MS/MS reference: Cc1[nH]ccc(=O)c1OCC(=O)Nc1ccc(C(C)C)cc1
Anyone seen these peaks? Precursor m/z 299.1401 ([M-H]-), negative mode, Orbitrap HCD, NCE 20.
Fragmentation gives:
strong (>30%): 299.1390 [C17H19N2O3-]
medium (5-30%): 96.0448 [C5H6NO-] 123.0319 [C6H5NO2-] 136.0396 [C7H6NO2-] 138.0553 [C7H8NO2-] 158.0966 [C11H12N-] 164.0344 [C8H6NO3-]
weak (<5%): 124.0397 [C6H6NO2-] 134.0967 [C9H12N-] 202.0861 241.1336 [C15H17N2O-]
